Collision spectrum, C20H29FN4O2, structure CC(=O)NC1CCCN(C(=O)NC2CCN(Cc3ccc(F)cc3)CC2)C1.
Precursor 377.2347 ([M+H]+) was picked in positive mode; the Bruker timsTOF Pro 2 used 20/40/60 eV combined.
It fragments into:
strong (>30%): 109.0458 143.1190 235.1252
medium (5-30%): 84.0815 377.2352
weak (<5%): 83.0299 169.0981
CCS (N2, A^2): 190.8
